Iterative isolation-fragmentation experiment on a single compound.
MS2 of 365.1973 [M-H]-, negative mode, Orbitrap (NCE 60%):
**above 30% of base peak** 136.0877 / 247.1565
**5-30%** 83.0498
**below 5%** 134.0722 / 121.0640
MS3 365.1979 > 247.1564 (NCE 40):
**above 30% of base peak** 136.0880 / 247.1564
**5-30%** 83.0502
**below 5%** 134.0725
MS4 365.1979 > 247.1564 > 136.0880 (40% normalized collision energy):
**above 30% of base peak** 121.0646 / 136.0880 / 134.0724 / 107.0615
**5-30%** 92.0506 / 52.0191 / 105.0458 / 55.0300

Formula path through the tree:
C21H25N4O2- -(C8H6O)-> C13H19N4O- -(C6H9NO)-> C7H10N3-
{"formula": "C21H26N4O2", "smiles": "Cn1nc2c(c1NC(=O)C1CCCN(C(=O)Cc3ccccc3)C1)CCC2"}
